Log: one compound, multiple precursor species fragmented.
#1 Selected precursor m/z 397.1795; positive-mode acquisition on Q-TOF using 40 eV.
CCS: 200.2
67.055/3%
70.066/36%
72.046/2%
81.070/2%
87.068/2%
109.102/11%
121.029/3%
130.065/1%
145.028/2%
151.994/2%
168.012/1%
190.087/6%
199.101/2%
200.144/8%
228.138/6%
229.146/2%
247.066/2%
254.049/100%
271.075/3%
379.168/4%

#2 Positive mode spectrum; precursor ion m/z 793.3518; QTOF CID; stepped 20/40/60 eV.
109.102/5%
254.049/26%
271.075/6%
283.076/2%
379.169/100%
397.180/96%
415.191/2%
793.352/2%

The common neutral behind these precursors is 396.1722 from 397.1795 as [M+H]+; 396.1723 from 793.3518 as [2M+H]+.
- Deduce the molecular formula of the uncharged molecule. C19H28N2O5S
- MS2 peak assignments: from the [2M+H]+ precursor, 379.169 C19H27N2O4S+, 271.075 C11H15N2O4S+, 254.049 C11H12NO4S+, 109.102 C8H13+
- Output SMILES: CCCC1(O)CCN(C(=O)c2ccc(S(=O)(=O)CC(=O)N(C)C)cc2)CC1
